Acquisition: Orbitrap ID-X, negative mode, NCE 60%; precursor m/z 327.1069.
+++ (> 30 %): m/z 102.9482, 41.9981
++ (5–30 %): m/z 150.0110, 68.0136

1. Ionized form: [M-H]-
2. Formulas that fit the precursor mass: C13H26Cl2N2OS (-0.3 ppm), C14H15F3N4O2 (-1.6 ppm), C17H22F2S2 (+3.3 ppm), C13H22F2O5S (-4.3 ppm), C10H25N4O2PS2 (-4.5 ppm); 29 CHNOPSFCl formulas within 5 ppm
3. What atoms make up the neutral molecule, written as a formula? C14H15F3N4O2
4. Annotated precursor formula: C14H14F3N4O2-
5. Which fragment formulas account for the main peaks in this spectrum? 41.9981 CNO-
